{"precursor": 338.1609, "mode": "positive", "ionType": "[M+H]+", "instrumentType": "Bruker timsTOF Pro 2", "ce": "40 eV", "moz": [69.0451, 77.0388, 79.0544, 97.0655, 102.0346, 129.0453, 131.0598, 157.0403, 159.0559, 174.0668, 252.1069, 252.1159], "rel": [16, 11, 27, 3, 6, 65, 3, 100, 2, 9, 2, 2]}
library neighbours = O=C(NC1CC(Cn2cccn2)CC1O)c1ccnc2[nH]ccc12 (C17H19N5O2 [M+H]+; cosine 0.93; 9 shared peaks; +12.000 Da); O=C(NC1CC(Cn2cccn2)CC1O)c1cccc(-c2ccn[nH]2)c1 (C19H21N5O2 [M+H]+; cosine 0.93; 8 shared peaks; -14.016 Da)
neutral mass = 337.1539
candidate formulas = C18H19N5O2 (-0.7 ppm), C12H24ClF4N3O (-2.3 ppm), C12H23F4NO5 (+7.1 ppm), C12H21F2N5O4 (-7.5 ppm), C14H25ClFN3O3 (-9.6 ppm); 35 CHNOPSFCl formulas within 10 ppm
formula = C18H19N5O2
fragments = 174.0668 C9H8N3O+; 157.0403 C9H5N2O+; 129.0453 C8H5N2+; 102.0346 C7H4N+; 97.0655 C6H9O+; 79.0544 C6H7+; 77.0388 C6H5+; 69.0451 C3H5N2+
rdbe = 12
name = rac-N-[(1R,2R)-2-hydroxy-4-[(1H-pyrazol-1-yl)methyl]cyclopentyl]-1,5-naphthyridine-3-carboxamide
smiles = O=C(NC1CC(Cn2cccn2)CC1O)c1cnc2cccnc2c1
